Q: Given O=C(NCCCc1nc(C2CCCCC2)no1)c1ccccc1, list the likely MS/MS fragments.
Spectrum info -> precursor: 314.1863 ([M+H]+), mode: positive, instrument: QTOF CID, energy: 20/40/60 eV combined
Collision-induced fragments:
m/e: 105.0341; 77.0393; 125.1077; 314.1870; 193.1341; 190.0868
I(rel): 100; 44; 42; 19; 3; 2
ion: C7H5O+; C6H5+; C7H13N2+; C18H24N3O2+; C11H17N2O+; -
Ion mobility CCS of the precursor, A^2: 179.3
